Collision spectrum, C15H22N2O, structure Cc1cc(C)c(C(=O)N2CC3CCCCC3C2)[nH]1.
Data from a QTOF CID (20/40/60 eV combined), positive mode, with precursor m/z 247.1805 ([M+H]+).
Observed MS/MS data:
strong (>30%): 122.0605 126.1284 152.1077 247.1809
medium (5-30%): 67.0543 77.0387 79.0544 81.0701 94.0654 95.0858 109.1015
weak (<5%): 65.0385 83.0856 91.0541 107.0857 124.1123
